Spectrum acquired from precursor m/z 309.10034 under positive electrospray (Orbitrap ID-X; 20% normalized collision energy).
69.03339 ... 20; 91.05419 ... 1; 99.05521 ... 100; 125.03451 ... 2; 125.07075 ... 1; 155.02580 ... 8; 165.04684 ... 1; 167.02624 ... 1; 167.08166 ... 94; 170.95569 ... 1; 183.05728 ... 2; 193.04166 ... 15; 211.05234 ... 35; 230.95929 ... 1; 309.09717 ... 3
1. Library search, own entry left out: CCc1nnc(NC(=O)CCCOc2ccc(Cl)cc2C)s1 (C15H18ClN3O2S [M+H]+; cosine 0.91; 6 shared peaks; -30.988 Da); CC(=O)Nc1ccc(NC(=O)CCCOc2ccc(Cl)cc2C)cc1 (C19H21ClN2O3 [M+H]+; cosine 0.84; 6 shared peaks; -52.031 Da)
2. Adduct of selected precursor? [M+H]+
3. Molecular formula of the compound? C15H17ClN2O3
4. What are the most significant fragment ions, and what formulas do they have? 211.05234 C11H12ClO2+; 193.04166 C11H10ClO+; 167.08166 C8H11N2O2+; 155.02580 C8H8ClO+; 99.05521 C4H7N2O+; 69.03339 C4H5O+
5. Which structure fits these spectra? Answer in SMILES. Cc1cc(NC(=O)CCCOc2ccc(Cl)cc2C)no1
